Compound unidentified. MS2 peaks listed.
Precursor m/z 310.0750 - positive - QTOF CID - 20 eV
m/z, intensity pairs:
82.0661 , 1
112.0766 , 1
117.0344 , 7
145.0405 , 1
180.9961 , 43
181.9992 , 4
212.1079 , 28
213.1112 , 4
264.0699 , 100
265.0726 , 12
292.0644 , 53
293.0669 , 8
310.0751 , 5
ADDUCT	[M+H]+
FORMULA	C14H15NO5S
SMILES	CC1CN(S(=O)(=O)c2cccc3ccoc23)CC1C(=O)O
